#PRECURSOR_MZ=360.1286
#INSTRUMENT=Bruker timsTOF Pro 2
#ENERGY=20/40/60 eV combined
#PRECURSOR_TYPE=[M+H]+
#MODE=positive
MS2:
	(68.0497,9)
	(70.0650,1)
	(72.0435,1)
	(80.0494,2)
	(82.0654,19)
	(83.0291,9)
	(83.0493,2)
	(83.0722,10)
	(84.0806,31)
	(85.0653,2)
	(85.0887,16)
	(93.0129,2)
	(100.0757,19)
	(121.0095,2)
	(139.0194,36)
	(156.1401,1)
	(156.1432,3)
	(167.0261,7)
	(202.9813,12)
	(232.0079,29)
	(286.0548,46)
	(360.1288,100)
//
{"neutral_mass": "359.1203", "precursor_ion": "C16H23FNO5S+", "fragments": "286.0548 C12H13FNO4S+; 232.0079 C8H7FNO4S+; 202.9813 C7H4FO4S+; 139.0194 C7H4FO2+; 100.0757 C5H10NO+; 85.0887 C5H11N+; 84.0806 C5H10N+; 82.0654 C5H8N+", "diagnostic_ions": "84.0806 = tetrahydropyridinium (piperidine type)", "formula": "C16H22FNO5S", "rdbe": "6", "groups": "carboxylic acid; sulfonamide; benzene ring; piperidine; aryl fluoride", "smiles": "c1c(S(=O)(=O)N2CCC(OCC(C)C)CC2)ccc(C(=O)O)c1F"}
